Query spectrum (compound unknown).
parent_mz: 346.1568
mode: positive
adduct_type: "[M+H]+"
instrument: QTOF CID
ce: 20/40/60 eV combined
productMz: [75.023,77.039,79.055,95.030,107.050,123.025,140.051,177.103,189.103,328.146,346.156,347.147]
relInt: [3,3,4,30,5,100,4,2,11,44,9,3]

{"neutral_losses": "H2O (water) to 328.146", "formula": "C18H20FN3O3", "smiles": "O=C(NCC1CC(c2nc(C3CC3)no2)CC1O)c1ccc(F)cc1"}
